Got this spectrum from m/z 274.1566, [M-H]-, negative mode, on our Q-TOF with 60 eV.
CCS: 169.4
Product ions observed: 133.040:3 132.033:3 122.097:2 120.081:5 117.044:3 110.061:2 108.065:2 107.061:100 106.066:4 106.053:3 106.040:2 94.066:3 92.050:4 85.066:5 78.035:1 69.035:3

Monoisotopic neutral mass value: 275.1634
The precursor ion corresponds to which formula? C15H20N3O2-
What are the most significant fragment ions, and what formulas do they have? 133.040 C7H5N2O-, 120.081 C8H10N-, 117.044 C7H5N2-, 107.061 C6H7N2-, 106.066 C7H8N-, 92.050 C6H6N-, 85.066 C5H9O-, 69.035 C4H5O-
Annotation, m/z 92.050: C6H6N-
Which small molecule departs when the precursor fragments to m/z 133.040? C8H15NO
Formula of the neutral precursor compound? C15H21N3O2
How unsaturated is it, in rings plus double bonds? 7
Which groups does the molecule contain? urea, pyridine, morpholine
Structure, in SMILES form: Cc1cnccc1NC(=O)N1CC(C)OC2(CCC2)C1
Which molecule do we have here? 6-methyl-N-(3-methylpyridin-4-yl)-5-oxa-8-azaspiro[3.5]nonane-8-carboxamide
